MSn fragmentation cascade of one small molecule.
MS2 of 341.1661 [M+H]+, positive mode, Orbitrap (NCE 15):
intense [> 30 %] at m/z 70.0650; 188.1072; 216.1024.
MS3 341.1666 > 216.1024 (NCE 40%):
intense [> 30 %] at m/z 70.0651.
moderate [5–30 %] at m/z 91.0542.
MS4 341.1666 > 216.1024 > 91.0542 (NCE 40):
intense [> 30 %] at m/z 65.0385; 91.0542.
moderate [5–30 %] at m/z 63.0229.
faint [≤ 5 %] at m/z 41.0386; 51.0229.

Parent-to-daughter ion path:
C20H22FN2O2+ -(C7H8FN)-> C13H14NO2+ -(C6H7NO2)-> C7H7+
Formula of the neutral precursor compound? C20H21FN2O2
Output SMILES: O=C(Nc1cc(F)ccc1C)C1CCCN1C(=O)Cc1ccccc1
